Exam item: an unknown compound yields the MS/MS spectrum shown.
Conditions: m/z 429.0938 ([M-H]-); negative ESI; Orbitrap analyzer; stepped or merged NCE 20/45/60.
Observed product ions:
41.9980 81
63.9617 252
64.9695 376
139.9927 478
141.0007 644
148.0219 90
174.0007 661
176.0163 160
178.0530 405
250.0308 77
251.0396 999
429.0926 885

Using [M-H]-, the arithmetic 429.0938 + 1.0073 gives 430.1011 Da for M.
At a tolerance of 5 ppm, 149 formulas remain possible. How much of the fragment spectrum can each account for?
C15H23N6O3PS2 0.0 ppm, 100%
C18H20F2N2O6S +0.1 ppm, 100%
C16H23ClN6O2S2 -0.4 ppm, 98%
C14H19FN8O3S2 +1.2 ppm, 100%
C21H22N2O4S2 -2.4 ppm, 100%
Result: C21H22N2O4S2 (-2.4 ppm, RDBE 12). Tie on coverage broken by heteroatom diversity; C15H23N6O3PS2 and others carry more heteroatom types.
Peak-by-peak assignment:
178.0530 C6H12NO3S-, loss of C15H9NOS
176.0163 C9H6NOS-, loss of C12H15NO3S
174.0007 C9H4NOS-, loss of C12H17NO3S
148.0219 C8H6NS-, loss of C13H15NO4S
141.0007 C6H5O2S-, loss of C15H16N2O2S
139.9927 C6H4O2S-, loss of C15H17N2O2S
64.9695 HO2S-, loss of C21H20N2O2S
63.9617 O2S-, loss of C21H21N2O2S
41.9980 CNO-, loss of C20H21NO3S2; cyanate
Annotated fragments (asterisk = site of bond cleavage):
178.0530 *S(=O)(=O)N(C)CC1CCCO1
176.0163 *C(=O)Nc1ccc2sccc2c1
174.0007 *C(=O)Nc1ccc2sccc2c1
148.0219 *Nc1ccc2sccc2c1
Structure: CN(CC1CCCO1)S(=O)(=O)c1ccc(C(=O)Nc2ccc3sccc3c2)cc1 (C21H22N2O4S2).
